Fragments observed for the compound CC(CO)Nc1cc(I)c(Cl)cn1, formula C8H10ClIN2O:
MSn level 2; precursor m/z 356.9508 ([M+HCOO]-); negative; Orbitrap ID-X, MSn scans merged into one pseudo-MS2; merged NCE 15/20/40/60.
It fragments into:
LARGE [30-100%]: 126.905, 44.998, 310.945.
